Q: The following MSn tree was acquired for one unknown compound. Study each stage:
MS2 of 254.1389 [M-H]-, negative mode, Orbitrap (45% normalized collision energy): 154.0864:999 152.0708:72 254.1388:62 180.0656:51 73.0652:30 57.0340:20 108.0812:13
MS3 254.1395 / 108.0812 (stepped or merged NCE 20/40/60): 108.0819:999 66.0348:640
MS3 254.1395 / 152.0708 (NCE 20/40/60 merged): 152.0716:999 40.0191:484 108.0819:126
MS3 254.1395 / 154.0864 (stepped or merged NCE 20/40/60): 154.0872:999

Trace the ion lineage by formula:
C13H20NO4-, minus C6H10O4 gives C7H10N-
C13H20NO4-, minus C5H10O2 gives C8H10NO2-
C13H20NO4-, minus C5H8O2 gives C8H12NO2-
{"formula": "C13H21NO4", "smiles": "CC(C)(C)OC(=O)N1C(C(=O)O)CC2CCCC21"}
